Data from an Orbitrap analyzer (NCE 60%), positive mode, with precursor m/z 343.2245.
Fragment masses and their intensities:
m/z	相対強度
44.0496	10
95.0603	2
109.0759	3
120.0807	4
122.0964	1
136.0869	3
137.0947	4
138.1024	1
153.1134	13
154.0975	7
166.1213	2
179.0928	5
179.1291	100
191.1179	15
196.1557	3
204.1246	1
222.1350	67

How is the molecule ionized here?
[M+H]+
Anyone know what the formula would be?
C18H26N6O
Structure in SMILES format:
Cc1cc(N(C)C)nc(NCCNC(=O)Nc2ccc(C)c(C)c2)n1
